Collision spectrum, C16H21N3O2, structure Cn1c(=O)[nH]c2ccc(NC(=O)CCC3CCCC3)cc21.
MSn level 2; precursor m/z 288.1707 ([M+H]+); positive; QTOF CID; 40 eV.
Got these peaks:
79.0545;9, 81.0699;2, 107.0607;6, 107.0858;2, 109.0766;5, 119.0610;3, 121.0760;4, 122.0716;6, 136.0874;7, 147.0563;10, 148.0617;6, 149.0593;16, 162.0663;3, 163.0747;17, 164.0827;100, 165.0770;18, 204.0771;4, 288.1711;42
